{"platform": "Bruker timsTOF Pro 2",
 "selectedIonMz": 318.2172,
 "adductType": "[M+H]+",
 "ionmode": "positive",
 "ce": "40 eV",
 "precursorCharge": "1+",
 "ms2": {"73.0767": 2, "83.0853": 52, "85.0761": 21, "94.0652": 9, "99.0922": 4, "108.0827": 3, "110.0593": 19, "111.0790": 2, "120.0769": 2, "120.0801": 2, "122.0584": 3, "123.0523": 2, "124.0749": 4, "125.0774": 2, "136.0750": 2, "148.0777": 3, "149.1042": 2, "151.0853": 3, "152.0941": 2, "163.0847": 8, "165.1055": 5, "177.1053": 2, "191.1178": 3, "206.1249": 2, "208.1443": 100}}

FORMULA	C18H27N3O2
SMILES	Cn1ccc(CN2CCN(C(=O)C3CCCCC3)CC2)cc1=O
NAME	4-[(4-cyclohexanecarbonylpiperazin-1-yl)methyl]-1-methyl-1,2-dihydropyridin-2-one
